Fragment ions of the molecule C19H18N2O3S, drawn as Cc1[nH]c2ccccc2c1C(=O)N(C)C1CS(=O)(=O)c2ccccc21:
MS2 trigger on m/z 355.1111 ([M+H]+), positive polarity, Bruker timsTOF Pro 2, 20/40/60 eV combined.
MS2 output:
77.039	24
103.055	70
130.066	154
158.061	999
CCS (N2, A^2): 179.9
